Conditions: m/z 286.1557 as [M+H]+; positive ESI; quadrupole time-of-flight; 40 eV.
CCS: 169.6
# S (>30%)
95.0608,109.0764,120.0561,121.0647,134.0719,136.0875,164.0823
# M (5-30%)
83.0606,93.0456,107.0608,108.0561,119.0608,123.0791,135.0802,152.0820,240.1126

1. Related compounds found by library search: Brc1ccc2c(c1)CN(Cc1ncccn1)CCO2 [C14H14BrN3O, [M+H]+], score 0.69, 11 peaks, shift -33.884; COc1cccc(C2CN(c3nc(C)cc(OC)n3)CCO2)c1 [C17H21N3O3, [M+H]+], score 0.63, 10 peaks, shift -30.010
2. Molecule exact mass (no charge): 285.1477
3. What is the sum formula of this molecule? C16H19N3O2
4. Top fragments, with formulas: 164.0823 C8H10N3O+, 136.0875 C7H10N3+, 121.0647 C8H9O+, 120.0561 C6H6N3+, 95.0608 C5H7N2+
5. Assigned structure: COc1cccc(C2CN(c3nccnc3C)CCO2)c1
